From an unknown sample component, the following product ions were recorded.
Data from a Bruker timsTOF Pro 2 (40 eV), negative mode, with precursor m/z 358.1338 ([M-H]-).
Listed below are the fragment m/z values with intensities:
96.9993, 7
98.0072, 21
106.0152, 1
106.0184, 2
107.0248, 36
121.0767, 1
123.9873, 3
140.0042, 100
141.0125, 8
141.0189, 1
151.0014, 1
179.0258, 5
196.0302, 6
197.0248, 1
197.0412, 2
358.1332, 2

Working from [M-H]-: M = 358.1338 + 1.0073 = 359.1411 Da.
Elemental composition C17H21N5O2S (-1.4 ppm, RDBE 10), picked from 70 formulas within 10 ppm.
Main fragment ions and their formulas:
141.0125 C5H5N2OS-, loss of C12H15N3O
98.0072 C4H4NS-, loss of C13H16N4O2
96.9993 C4H3NS-, loss of C13H17N4O2
Everything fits CCc1ncc2c(n1)CN(C(C)C(=O)Nc1sccc1C(N)=O)CC2, a C17H21N5O2S molecule.
